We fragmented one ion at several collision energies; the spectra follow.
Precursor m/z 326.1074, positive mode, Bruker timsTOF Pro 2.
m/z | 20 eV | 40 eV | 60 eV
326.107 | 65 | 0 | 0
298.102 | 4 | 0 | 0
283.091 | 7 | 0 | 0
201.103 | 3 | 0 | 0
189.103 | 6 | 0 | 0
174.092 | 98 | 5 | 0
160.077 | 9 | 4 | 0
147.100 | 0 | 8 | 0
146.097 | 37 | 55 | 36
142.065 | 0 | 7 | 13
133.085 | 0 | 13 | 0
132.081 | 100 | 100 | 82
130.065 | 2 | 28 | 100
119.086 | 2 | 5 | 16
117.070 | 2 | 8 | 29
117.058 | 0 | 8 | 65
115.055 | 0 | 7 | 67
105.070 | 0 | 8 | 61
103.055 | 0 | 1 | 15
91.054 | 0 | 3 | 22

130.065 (C9H8N+) becomes the base peak at high energy, while 132.081 (C9H10N+) holds that role at low energy.
- Identify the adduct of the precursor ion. [M+H]+
- Composition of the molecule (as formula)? C16H15N5OS
- Best-matching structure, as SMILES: O=C(Cn1nnc(-c2cccs2)n1)N1CCc2ccccc2C1
